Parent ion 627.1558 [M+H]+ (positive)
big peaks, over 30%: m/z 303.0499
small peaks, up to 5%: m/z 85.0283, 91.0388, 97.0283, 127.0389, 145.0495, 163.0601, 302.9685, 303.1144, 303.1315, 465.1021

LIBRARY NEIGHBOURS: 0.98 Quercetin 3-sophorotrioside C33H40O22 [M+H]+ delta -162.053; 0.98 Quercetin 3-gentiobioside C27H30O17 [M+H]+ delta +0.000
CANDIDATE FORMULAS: C27H30O17 (+0.4 ppm), C23H38Cl2F6O4S2 (-1.2 ppm), C30H28F2N4O5S2 (+2.6 ppm), C27H24F2N8O6S (-3.6 ppm), C21H34ClF2N2O13P (+4.8 ppm); 565 CHNOPSFCl formulas within 5 ppm
FORMULA: C27H30O17
FRAGMENTS: 303.0499 C15H11O7+; 145.0495 C6H9O4+; 85.0283 C4H5O2+
CLASS: Flavonoids / Flavonoid glycosides
SMILES: O=c1c(OC2OC(CO)C(OC3OC(CO)C(O)C(O)C3O)C(O)C2O)c(-c2ccc(O)c(O)c2)oc2cc(O)cc(O)c12
REPORTED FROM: Prunus persica, Prunus dulcis, Prunus avium
INSTRUMENT: Orbitrap ID-X
COLLISION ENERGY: NCE 20
